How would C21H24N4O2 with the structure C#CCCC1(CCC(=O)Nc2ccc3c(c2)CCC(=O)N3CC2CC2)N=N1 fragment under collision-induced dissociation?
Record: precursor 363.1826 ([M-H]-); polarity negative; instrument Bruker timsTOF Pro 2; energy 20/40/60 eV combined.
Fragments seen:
S [30-100%]:
160.064, 215.119
M [5-30%]:
93.071, 159.056, 187.051, 241.099, 295.146, 335.177, 363.184
W [0-5%]:
119.051, 147.056, 185.036
CCS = 196.2
